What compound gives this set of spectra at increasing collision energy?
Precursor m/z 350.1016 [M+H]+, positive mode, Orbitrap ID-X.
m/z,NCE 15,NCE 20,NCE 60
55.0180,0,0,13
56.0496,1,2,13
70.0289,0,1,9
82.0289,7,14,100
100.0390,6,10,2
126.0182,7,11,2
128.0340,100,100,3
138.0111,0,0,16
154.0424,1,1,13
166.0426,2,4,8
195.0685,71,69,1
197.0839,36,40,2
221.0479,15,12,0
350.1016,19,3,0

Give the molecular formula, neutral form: C15H16ClN5O3
Which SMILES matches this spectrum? N1(c2cccc(Cl)c2)CCN(C(=O)c2cn(CC(=O)O)nn2)CC1
